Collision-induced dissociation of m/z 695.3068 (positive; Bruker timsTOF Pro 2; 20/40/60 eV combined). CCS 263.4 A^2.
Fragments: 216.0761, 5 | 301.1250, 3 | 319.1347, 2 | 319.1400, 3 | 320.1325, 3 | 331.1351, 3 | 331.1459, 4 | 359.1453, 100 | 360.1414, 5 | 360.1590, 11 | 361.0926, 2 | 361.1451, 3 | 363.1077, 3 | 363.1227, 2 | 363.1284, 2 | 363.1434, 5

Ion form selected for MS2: [2M+Na]+. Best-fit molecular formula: C19H20N4O2. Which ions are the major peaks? 216.0761 C11H10N3O2+. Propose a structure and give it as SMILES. [nH]1nnc2cc(C(=O)N3CCCC(CO)(c4ccccc4)C3)ccc12.
